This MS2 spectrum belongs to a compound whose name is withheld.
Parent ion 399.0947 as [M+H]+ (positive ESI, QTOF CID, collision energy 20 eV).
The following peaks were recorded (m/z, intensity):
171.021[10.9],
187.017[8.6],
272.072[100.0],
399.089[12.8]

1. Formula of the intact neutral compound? C13H17F3N4O5S
2. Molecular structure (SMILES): Cn1cc(S(=O)(=O)N2CCCC2C(=O)NCC(F)(F)F)c(=O)n(C)c1=O
